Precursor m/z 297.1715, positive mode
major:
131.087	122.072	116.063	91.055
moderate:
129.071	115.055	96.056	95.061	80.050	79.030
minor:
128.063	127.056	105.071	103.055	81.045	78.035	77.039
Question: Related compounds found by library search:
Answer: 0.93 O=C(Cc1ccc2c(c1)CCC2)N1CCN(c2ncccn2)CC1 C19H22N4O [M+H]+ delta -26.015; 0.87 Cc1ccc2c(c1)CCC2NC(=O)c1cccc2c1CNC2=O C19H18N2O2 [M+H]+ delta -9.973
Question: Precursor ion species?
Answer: [M+H]+
Question: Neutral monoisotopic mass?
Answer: 296.1637
Question: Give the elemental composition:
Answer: C17H20N4O
Question: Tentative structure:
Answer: O=C(Cc1ccc2c(c1)CCC2)NCCNc1ncccn1
Question: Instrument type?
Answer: Bruker timsTOF Pro 2
Question: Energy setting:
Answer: 60 eV
Question: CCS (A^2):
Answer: 176.6
